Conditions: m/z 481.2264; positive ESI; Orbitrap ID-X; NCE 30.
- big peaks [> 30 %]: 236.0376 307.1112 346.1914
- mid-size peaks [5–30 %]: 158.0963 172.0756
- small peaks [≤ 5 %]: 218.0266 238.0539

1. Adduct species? [M+H]+
2. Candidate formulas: C26H32N4O3S (-0.8 ppm), C17H32F4N4O7 (-3.3 ppm), C18H36F3N2O7P (-4.4 ppm), C16H33FN10O2S2 (-4.6 ppm); 116 CHNOPSFCl formulas within 5 ppm
3. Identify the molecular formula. C26H32N4O3S
4. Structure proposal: Cc1ccc2[nH]cc(CCNC(=O)c3ccc(N4CCCC4)c(S(=O)(=O)N4CCCC4)c3)c2c1
5. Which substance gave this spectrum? N-[2-(5-METHYL-1H-INDOL-3-YL)ETHYL]-4-(PYRROLIDIN-1-YL)-3-(PYRROLIDINE-1-SULFONYL)BENZAMIDE
